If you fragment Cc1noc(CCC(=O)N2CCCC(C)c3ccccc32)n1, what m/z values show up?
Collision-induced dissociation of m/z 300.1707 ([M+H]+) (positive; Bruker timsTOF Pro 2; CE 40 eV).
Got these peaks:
68.0498(261) = C4H6N+
69.0448(84) = C3H5N2+
82.0291(81) = C4H4NO+
83.0242(101) = C3H3N2O+
94.0659(136) = C6H8N+
106.0659(219) = C7H8N+
111.0560(112) = C5H7N2O+
120.0814(651) = C8H10N+
128.0501(138) = C9H6N+
132.0448(101) = C8H6NO+
132.0817(158) = C9H10N+
139.0509(858) = C6H7N2O2+
146.0607(296) = C9H8NO+
146.0969(74) = C10H12N+
160.0764(75) = C10H10NO+
160.1129(105) = C11H14N+
161.1196(58) = C11H15N+
162.1285(999) = C11H16N+
216.1384(153) = C14H18NO+
244.1344(133)
Collision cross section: 170.8
